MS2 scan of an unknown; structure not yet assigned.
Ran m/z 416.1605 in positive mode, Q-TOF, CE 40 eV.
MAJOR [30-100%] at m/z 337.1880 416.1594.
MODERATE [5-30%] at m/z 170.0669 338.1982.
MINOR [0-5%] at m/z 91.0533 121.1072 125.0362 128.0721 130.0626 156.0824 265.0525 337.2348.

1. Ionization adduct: [M+Na]+
2. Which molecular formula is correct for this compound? C19H27N3O4S
3. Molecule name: N-{1,3-dihydrospiro[indene-2,4'-oxan]-3-yl}-1-sulfamoylpiperidine-4-carboxamide
4. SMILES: NS(=O)(=O)N1CCC(C(=O)NC2c3ccccc3CC23CCOCC3)CC1
